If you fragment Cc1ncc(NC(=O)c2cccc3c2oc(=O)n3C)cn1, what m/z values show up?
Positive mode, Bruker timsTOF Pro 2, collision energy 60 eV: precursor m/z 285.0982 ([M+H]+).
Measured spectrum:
65.0392 <13.6>;
92.0500 <30.6> [C6H6N+];
93.0341 <10.5>;
104.0498 <4.5> [C7H6N+];
110.0714 <4.9> [C5H8N3+];
120.0446 <100.0> [C7H6NO+];
131.0612 <3.1>;
136.0513 <3.8> [C6H6N3O+];
148.0398 <11.2> [C8H6NO2+];
160.0634 <3.8>;
161.0112 <3.3>;
176.0345 <14.9> [C9H6NO3+]
CCS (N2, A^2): 167.7
